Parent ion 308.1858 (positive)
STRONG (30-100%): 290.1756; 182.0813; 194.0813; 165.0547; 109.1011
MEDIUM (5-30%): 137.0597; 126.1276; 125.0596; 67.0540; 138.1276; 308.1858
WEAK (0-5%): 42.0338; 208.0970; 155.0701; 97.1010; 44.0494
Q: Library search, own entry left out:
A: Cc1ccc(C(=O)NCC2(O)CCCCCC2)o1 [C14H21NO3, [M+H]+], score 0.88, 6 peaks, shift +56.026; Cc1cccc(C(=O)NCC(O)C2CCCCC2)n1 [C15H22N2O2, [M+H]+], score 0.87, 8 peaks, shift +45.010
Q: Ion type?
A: [M+H]+
Q: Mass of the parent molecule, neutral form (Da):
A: 307.1784
Q: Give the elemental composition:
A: C17H25NO4
Q: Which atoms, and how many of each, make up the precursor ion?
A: C17H26NO4+
Q: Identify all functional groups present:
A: amide, alcohol, methoxy, benzene ring
Q: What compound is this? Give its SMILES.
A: COc1cccc(OCC(=O)NCC(O)C2CCCCC2)c1
Q: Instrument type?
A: Orbitrap ID-X
Q: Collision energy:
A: NCE 20%
